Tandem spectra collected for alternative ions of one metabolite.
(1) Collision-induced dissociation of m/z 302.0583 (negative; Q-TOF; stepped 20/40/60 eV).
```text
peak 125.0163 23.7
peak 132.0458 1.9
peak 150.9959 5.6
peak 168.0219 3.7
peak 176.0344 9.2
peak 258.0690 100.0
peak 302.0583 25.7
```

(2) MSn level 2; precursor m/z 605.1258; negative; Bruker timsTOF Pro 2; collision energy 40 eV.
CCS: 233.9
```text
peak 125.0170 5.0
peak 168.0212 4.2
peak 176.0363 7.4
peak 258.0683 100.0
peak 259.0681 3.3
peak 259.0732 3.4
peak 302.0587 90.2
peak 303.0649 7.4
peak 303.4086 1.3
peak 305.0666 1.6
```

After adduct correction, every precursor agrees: 303.0656 from 302.0583 as [M-H]-, 303.0665 from 605.1258 as [2M-H]-.
formula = C16H14ClNO3
fragments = from the [2M-H]- precursor, 302.0587 C16H13ClNO3-; 258.0683 C15H13ClNO-; 176.0363 C9H6NO3-; 168.0212 C8H7ClNO-; 125.0170 C7H6Cl-
smiles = N(C(=O)Cc1ccc(Cl)cc1)c1cccc(C(=O)O)c1C
name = 3-[2-(4-chlorophenyl)acetamido]-2-methylbenzoic acid
